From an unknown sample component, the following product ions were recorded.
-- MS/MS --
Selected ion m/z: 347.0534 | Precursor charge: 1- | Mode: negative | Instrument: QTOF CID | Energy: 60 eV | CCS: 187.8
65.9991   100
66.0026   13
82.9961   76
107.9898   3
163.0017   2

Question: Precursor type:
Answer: [M-H]-
Question: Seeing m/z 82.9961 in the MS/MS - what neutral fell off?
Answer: C12H12N2O3S
Question: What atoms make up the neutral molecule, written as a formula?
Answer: C16H16N2O3S2
Question: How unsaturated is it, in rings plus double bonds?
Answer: 10
Question: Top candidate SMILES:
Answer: Cc1cc(S(C)(=O)=O)ccc1NCc1ncc(-c2cccs2)o1
